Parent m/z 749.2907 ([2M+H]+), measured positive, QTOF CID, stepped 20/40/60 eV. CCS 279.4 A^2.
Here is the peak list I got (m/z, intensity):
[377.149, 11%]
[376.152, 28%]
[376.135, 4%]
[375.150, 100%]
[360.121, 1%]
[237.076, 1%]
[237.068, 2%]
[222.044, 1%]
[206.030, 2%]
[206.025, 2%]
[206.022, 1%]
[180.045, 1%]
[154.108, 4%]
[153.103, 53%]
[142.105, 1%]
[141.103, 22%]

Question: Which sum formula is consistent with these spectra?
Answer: C18H22N4O3S
Question: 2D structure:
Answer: CCc1nn(C)c(OC)c1CNC(=O)c1sc(-c2ccc(C)o2)nc1C
